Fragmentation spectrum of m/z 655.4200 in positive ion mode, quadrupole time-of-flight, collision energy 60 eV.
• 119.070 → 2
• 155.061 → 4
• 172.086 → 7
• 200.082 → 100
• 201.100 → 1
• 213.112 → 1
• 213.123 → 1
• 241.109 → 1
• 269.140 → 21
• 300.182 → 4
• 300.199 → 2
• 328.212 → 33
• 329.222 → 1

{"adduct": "[2M+H]+", "formula": "C18H25N5O", "rdbe": "9", "name": "N-(3-{3-[ethyl(methyl)amino]pyrrolidine-1-carbonyl}phenyl)-1-methyl-1H-pyrazol-4-amine", "smiles": "CCN(C)C1CCN(C(=O)c2cccc(Nc3cnn(C)c3)c2)C1"}
